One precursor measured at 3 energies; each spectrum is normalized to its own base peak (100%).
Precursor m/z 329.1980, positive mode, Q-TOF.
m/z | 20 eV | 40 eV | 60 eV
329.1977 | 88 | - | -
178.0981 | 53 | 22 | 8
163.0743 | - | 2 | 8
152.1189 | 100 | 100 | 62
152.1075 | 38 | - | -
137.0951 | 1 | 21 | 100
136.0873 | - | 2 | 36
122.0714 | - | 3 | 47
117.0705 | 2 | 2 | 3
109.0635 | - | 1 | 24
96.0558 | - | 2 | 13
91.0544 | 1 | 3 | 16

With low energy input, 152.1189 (C8H14N3+) is the prominent product ion; with high energy input, 137.0951 (C9H13O+) is.
1. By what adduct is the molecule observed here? [M+H]+
2. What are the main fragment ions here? 178.0981 C9H12N3O+, 152.1189 C8H14N3+, 152.1075 C9H14NO+, 137.0951 C9H13O+, 136.0873 C7H10N3+, 96.0558 C4H6N3+, 91.0544 C7H7+
3. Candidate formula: C18H24N4O2
4. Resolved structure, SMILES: c1ccccc1CC(CO)NC(=O)Nc1ccc(C(C)(C)C)nn1
